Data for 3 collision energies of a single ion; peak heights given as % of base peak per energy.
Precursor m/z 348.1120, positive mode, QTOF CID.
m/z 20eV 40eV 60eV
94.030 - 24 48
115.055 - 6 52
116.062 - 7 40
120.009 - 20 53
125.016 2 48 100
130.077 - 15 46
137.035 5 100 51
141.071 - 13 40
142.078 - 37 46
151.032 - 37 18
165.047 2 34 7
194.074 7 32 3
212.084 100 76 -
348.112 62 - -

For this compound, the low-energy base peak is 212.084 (C11H15ClNO+) and the high-energy base peak is 125.016 (C7H6Cl+).
Q: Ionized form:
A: [M+H]+
Q: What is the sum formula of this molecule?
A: C17H18ClN3O3
Q: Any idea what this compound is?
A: 5-[(3R,4S)-3-(4-chlorophenyl)-4-(hydroxymethyl)pyrrolidine-1-carbonyl]-1H-pyrrole-3-carboxamide
Q: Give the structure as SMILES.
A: C(O)C1CN(C(=O)c2cc(C(N)=O)c[nH]2)CC1c1ccc(Cl)cc1
